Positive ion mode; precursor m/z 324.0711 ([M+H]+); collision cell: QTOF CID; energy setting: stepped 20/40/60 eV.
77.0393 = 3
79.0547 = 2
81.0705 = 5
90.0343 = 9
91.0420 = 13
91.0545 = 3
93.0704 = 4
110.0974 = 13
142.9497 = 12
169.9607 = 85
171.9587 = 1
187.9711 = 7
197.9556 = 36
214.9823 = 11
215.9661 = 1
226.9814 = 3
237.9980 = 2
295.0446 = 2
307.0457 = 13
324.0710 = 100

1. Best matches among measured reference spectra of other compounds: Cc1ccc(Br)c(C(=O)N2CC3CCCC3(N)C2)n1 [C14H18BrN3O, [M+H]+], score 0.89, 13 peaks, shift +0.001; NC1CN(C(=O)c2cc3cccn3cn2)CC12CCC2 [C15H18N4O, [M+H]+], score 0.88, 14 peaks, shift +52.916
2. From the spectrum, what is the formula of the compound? C14H18BrN3O
3. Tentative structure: Cc1ccc(Br)c(C(=O)N2CC(N)C3(CCC3)C2)n1
